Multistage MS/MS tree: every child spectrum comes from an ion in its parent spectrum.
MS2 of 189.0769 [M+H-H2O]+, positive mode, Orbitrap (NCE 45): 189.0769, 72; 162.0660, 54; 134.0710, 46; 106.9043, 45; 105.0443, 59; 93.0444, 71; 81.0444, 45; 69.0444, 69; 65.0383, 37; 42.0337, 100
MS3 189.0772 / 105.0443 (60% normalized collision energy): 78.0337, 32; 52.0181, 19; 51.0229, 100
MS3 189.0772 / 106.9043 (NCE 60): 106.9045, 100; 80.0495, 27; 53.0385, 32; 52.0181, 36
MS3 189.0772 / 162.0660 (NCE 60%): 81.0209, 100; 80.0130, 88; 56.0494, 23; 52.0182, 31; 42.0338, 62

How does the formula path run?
C9H9N4O+, minus C3H4N2O gives C6H5N2+
C9H9N4O+, minus CHN gives C8H8N3O+
{"formula": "C9H10N4O2", "smiles": "C(=O)(O)c1c(C)nn(C)c1-n1cccn1"}
